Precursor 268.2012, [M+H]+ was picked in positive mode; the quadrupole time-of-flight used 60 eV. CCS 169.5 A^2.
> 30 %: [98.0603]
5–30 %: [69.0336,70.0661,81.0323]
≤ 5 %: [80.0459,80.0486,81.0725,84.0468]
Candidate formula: C14H25N3O2. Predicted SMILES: C1NC(=O)CC1CNC(=O)NCC1CCCCCC1. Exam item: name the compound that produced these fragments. 1-(cycloheptylmethyl)-3-[(5-oxopyrrolidin-3-yl)methyl]urea.
